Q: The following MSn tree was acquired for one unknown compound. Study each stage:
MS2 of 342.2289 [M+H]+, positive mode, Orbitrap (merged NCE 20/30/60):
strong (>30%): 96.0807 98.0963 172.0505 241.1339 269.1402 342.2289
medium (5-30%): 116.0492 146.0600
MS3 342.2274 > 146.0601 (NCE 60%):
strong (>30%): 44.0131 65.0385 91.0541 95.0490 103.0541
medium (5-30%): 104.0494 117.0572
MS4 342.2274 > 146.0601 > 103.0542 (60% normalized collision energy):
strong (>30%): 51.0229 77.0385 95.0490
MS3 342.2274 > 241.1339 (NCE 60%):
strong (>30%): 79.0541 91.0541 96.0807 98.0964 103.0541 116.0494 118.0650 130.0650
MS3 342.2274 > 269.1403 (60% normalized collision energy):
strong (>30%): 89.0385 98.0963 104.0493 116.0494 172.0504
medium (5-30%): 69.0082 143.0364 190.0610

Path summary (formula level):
C19H28N5O+ -(C4H11N)-> C15H17N4O+
Formula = C19H27N5O
Smiles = CC(C)N(C)CC1CCN(C(=O)c2n[nH]nc2-c2ccccc2)CC1
